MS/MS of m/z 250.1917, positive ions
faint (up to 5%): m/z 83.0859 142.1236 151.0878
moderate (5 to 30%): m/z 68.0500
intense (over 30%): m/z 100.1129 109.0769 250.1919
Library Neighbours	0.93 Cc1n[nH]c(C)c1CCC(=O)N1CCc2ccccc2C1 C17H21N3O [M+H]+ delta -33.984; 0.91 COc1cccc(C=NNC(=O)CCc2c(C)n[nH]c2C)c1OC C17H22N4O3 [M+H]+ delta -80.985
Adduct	[M+H]+
Candidate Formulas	C14H23N3O (+1.2 ppm), C11H24FN3O2 (-3.3 ppm), C12H28NO2P (-5.4 ppm), C13H28ClNO (-6.1 ppm), C7H20FN9 (+7.4 ppm)
Formula	C14H23N3O
Rdbe	5
Smiles	Cc1n[nH]c(C)c1CCC(=O)N1CC(C)CC1C
Instrument	Bruker timsTOF Pro 2
Collision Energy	20/40/60 eV combined
Ccs	165.0
